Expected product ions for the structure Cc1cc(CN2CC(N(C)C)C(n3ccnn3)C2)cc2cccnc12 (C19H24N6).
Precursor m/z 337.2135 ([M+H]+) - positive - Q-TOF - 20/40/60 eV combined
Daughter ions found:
81.045  3 (C4H5N2+)
84.081  4 (C5H10N+)
96.068  3 (C5H8N2+)
111.092  6 (C6H11N2+)
113.108  3 (C6H13N2+)
117.058  4
127.055  2 (C10H7+)
129.069  3
130.066  3 (C9H8N+)
141.058  3 (C10H7N+)
154.066  12 (C11H8N+)
155.072  6 (C11H9N+)
156.082  100 (C11H10N+)
158.095  7 (C11H12N+)
223.124  4 (C15H15N2+)
242.166  3 (C15H20N3+)
268.181  7 (C17H22N3+)
294.184  5
337.214  30 (C19H25N6+)
CCS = 183.7
